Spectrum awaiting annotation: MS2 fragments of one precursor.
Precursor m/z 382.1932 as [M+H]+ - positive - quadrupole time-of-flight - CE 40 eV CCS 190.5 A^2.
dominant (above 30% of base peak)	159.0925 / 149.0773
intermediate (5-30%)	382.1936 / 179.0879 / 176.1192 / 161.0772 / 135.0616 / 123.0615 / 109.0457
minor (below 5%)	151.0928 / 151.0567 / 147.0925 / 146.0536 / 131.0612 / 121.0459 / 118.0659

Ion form [M+H]+; neutral M computed as 382.1932 - 1.0073 = 381.1859.
Taking C22H24FN3O2 from the 63 candidates at 10 ppm (+1.8 ppm error, RDBE 12).
Fragments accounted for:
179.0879 C11H12FO+, loss of C11H13N3O
161.0772 C11H10F+, loss of C11H15N3O2
149.0773 C10H10F+, loss of C12H15N3O2
146.0536 C10H7F+, loss of C12H18N3O2
135.0616 C9H8F+, loss of C13H17N3O2
123.0615 C8H8F+, loss of C14H17N3O2
121.0459 C8H6F+, loss of C14H19N3O2
109.0457 C7H6F+, loss of C15H19N3O2; fluorobenzyl
Assigned: N-[(1-ethyl-1H-1,3-benzodiazol-2-yl)methyl]-4-(3-fluorophenyl)oxane-4-carboxamide / C22H24FN3O2 / CCn1c(CNC(=O)C2(c3cccc(F)c3)CCOCC2)nc2ccccc21
